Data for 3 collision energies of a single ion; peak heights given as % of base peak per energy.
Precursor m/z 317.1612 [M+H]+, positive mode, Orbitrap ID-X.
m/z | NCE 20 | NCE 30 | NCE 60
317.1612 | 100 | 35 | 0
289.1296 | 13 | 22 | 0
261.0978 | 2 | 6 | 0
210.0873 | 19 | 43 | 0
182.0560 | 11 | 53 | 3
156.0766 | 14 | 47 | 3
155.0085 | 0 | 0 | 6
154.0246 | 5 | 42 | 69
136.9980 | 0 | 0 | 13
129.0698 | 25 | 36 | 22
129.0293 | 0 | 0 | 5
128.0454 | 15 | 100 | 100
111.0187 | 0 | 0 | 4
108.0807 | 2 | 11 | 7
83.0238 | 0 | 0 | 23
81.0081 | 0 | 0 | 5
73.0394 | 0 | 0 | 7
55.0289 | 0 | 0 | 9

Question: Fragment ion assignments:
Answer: 289.1296 C14H17N4O3+, 210.0873 C9H12N3O3+, 182.0560 C7H8N3O3+, 156.0766 C6H10N3O2+, 108.0807 C7H10N+
Question: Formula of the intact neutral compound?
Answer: C16H20N4O3
Question: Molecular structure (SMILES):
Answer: CCOc1ncc(NC(=O)Nc2ccccc2C)c(OCC)n1
